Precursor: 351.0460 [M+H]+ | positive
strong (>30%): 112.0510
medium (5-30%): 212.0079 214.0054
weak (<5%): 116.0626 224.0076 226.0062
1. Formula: C14H15BrN4O2
2. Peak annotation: 224.0076 C10H11BrN+, 212.0079 C9H11BrN+, 116.0626 C9H8+, 112.0510 C4H6N3O+
3. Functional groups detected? amide; benzene ring; aryl bromide
4. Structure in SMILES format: Cn1cnn(CC(=O)N2CCc3cc(Br)ccc3C2)c1=O
5. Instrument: Bruker timsTOF Pro 2
6. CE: 40 eV
7. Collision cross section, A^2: 173.3
